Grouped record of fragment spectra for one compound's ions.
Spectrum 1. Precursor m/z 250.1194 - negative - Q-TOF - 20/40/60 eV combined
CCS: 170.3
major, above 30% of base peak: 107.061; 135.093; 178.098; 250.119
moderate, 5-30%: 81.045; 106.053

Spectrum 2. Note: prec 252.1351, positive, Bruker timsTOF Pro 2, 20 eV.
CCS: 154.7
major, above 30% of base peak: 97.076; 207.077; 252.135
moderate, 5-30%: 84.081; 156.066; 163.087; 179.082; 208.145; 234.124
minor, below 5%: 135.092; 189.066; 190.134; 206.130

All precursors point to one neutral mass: 251.1267 from 250.1194 as [M-H]-, 251.1278 from 252.1351 as [M+H]+.
Q: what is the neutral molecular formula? C12H17N3O3
Main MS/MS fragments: from the [M+H]+ precursor, 207.077 C10H11N2O3+, 179.082 C9H11N2O2+, 163.087 C9H11N2O+, 156.066 C7H10NO3+, 97.076 C5H9N2+
Name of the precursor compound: rac-(2R,3R)-1-ethyl-2-(1-ethyl-1H-imidazol-2-yl)-5-oxopyrrolidine-3-carboxylic acid
Output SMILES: CCN1C(=O)CC(C(=O)O)C1c1nccn1CC
